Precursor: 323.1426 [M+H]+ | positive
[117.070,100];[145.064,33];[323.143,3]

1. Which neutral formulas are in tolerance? C10H21F3N2O6 (+0.5 ppm), C16H22N2O3S (+0.7 ppm), C14H24F2N2S2 (+1.3 ppm), C13H20F2N2O5 (+4.0 ppm); 22 CHNOPSFCl formulas within 5 ppm
2. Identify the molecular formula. C16H22N2O3S
3. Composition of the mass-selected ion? C16H23N2O3S+
4. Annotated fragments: 145.064 C10H9O+; 117.070 C9H9+
5. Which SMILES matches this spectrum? CCS(=O)(=O)N1CCN(C(=O)C2(c3ccccc3)CC2)CC1
6. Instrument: Orbitrap ID-X
7. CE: 20% (normalized)
